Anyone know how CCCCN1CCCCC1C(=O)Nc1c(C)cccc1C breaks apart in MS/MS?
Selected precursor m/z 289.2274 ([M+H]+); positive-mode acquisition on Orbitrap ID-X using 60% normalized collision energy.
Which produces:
56.0495|7 C3H6N+, 57.0699|5 C4H9+, 70.0652|3 C4H8N+, 84.0809|39 C5H10N+, 98.0966|29 C6H12N+, 112.1124|2 C7H14N+, 140.1438|100 C9H18N+
